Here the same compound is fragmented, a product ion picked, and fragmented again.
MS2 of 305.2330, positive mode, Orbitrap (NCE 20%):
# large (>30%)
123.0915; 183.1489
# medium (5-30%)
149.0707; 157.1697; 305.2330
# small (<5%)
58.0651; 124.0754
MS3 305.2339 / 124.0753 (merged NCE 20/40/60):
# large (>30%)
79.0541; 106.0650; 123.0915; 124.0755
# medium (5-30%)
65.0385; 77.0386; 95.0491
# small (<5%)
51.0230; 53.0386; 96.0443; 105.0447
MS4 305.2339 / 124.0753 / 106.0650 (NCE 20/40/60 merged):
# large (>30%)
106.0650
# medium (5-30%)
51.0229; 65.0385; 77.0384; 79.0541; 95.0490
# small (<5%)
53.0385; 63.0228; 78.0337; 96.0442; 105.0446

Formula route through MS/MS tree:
C17H29N4O+, minus C10H19N3 gives C7H10NO+, minus H2O gives C7H8N+
Adduct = [M+H]+
Formula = C17H28N4O
Smiles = C1(C)(C)CC(NC(=O)NCc2ncccc2C)CC(C)(C)N1
